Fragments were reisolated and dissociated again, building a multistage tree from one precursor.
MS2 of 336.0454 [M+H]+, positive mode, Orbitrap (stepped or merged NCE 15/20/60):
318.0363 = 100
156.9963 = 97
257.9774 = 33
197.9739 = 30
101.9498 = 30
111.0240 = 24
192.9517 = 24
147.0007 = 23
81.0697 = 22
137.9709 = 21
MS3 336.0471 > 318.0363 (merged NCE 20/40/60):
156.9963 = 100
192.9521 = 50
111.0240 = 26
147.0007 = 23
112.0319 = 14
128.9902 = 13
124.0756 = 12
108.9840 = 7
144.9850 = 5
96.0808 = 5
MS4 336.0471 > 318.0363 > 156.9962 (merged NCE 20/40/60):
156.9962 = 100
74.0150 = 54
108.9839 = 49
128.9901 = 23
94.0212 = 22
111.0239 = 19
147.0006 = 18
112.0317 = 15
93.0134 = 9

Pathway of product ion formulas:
C13H16ClFNO4S+ -(H2O)-> C13H14ClFNO3S+
{"formula": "C13H15ClFNO4S", "smiles": "O=C(O)CCC1CCCN1S(=O)(=O)c1cc(F)ccc1Cl"}
